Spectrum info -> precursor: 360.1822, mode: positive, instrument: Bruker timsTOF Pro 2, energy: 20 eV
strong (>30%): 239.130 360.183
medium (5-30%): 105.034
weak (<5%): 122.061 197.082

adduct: [M+H]+
formula: C21H21N5O
fragments: 239.130 C14H15N4+; 105.034 C7H5O+
rdbe: 14
smiles: CC(C)CC(NC(=O)c1ccccc1)c1nc2c3ccccc3ncn2n1
